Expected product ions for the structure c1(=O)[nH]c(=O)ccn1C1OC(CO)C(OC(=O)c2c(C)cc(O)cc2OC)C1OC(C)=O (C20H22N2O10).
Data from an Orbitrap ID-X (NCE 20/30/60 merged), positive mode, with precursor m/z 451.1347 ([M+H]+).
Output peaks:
85.0282 4
107.0491 2
122.0362 5
150.0314 3
165.0549 100
329.0248 2
339.1078 24
451.1348 3
